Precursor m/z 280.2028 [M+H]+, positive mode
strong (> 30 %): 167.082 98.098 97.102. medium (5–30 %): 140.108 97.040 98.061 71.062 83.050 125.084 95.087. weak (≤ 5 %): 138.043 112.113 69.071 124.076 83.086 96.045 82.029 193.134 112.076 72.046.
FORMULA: C15H25N3O2
FRAGMENTS: 167.082 C8H11N2O2+; 98.098 C6H12N+; 97.102 C7H13+
SMILES: CCCc1ncc(CNC(=O)N2CC(C)CC2(C)C)o1
INSTRUMENT: Bruker timsTOF Pro 2
COLLISION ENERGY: 40 eV
CCS: 173.5
